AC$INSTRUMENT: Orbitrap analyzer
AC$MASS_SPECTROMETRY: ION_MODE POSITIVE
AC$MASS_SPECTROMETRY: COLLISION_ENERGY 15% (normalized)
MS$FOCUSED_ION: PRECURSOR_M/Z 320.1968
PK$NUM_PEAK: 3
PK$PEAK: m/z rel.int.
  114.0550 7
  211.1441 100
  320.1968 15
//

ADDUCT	[M+H]+
FORMULA	C17H25N3O3
FRAGMENTS	211.1441 C11H19N2O2+, 114.0550 C5H8NO2+
SMILES	Cc1cnccc1OCC1CCN(C(=O)N2CCOCC2)CC1
